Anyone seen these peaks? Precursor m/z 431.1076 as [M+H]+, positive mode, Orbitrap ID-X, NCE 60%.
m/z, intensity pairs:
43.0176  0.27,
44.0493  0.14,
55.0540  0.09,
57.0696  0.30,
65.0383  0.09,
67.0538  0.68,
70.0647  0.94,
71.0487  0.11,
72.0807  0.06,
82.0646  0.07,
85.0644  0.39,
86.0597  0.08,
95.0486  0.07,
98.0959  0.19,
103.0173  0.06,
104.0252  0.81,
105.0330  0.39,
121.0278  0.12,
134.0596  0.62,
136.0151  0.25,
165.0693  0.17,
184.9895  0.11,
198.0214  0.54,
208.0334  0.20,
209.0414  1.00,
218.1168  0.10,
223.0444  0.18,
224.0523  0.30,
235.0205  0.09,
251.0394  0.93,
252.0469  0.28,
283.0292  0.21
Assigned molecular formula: C21H22N2O4S2
Proposed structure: CN(CC1CCCO1)S(=O)(=O)c1ccc(C(=O)Nc2ccc3sccc3c2)cc1
